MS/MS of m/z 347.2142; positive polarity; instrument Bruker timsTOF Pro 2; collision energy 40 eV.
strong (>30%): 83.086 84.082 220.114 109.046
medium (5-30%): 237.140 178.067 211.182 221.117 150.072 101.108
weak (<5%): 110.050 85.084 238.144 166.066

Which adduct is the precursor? [M+H]+. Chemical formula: C20H27FN2O2. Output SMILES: O=C(NC1CCN(C(=O)Cc2cccc(F)c2)CC1)C1CCCCC1.
